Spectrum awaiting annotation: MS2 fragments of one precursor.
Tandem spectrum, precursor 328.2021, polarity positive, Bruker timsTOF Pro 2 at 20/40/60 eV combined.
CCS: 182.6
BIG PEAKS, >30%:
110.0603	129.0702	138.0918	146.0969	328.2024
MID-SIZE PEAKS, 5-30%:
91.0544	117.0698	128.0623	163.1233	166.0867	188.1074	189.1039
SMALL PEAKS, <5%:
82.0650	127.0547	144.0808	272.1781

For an [M+H]+ ion, the uncharged species has mass 328.2021 - 1.0073 = 327.1948 Da.
Only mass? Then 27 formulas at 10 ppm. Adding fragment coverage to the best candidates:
C19H25N3O2 +0.4 ppm, 98%
C12H25N9S -1.6 ppm, 72%
C16H26FN3O3 -3.0 ppm, 80%
C17H30NO3P -4.6 ppm, 77%
C12H22FN9O +5.2 ppm, 91%
Given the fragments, C19H25N3O2 is the most plausible formula (+0.4 ppm; RDBE 9).
Explained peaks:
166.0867 C9H12NO2+, loss of C10H14N2
146.0969 C10H12N+, loss of C9H14N2O2
138.0918 C8H12NO+, loss of C11H14N2O
129.0702 C10H9+, loss of C9H17N3O2
128.0623 C10H8+, loss of C9H18N3O2
110.0603 C6H8NO+, loss of C13H18N2O
91.0544 C7H7+, loss of C12H19N3O2; benzyl/tropylium
Structural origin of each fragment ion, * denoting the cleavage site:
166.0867 *C(=O)Cc1c(CC)noc1CC
138.0918 *Cc1c(CC)noc1CC
91.0544 *C(*)c1ccccc1
Verdict: C(C(=O)N1CC(N)C(c2ccccc2)C1)c1c(CC)noc1CC (formula C19H25N3O2).
